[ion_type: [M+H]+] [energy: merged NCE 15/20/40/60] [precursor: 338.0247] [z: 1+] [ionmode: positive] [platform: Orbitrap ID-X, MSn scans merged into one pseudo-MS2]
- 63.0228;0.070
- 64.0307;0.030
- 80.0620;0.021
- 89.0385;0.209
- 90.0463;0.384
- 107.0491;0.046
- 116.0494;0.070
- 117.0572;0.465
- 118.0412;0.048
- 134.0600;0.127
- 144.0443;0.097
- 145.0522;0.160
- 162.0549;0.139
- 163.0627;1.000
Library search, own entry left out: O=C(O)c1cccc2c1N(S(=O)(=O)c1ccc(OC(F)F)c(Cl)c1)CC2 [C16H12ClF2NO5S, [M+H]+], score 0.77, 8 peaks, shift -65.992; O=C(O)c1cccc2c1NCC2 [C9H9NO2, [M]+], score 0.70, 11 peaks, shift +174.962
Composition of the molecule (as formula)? C15H12ClNO4S
Which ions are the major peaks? 163.0627 C9H9NO2+; 162.0549 C9H8NO2+; 145.0522 C9H7NO+; 144.0443 C9H6NO+; 134.0600 C8H8NO+; 117.0572 C8H7N+; 90.0463 C7H6+; 89.0385 C7H5+
What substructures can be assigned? carboxylic acid; aniline nitrogen; sulfonamide; benzene ring; aryl chloride
SMILES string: O=C(O)c1cccc2c1N(S(=O)(=O)c1ccccc1Cl)CC2
